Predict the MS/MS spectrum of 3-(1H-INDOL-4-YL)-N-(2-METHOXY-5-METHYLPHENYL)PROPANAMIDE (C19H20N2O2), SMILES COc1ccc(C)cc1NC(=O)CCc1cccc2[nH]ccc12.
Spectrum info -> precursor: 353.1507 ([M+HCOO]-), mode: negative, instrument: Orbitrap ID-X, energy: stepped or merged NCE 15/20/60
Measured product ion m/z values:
44.998 Th, 45 / 121.053 Th, 26 / 122.060 Th, 13 / 136.076 Th, 3 / 170.060 Th, 14 /
307.145 Th, 100
